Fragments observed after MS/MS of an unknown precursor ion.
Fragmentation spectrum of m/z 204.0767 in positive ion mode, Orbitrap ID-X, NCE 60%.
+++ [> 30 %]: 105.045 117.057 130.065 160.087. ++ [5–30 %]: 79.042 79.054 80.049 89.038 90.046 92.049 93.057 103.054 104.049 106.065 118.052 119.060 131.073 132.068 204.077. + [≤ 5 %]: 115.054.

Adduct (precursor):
[M+H]+
neutral_monoisotopic_mass:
203.0695
Determine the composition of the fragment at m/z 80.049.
C5H6N+
What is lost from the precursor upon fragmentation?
CO2 (carbon dioxide) to 160.087
Elemental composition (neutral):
C10H9N3O2
Ring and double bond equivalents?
8
Which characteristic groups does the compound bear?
carboxylic acid, pyridine, pyrazole
Can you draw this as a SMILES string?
Cn1nc(-c2ccncc2)cc1C(=O)O
